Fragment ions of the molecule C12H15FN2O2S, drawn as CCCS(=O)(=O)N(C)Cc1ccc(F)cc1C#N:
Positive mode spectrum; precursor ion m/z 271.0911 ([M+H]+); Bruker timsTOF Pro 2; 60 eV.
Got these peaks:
Tall (> 30 %): [107.0297 [C7H4F+], 134.0403 [C8H5FN+]]
Medium (5–30 %): [108.0242, 109.0453 [C7H6F+], 136.0561 [C8H7FN+], 146.0397 [C9H5FN+], 149.0508 [C8H6FN2+], 165.0815 [C9H10FN2+]]
Ion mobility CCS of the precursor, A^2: 156.6
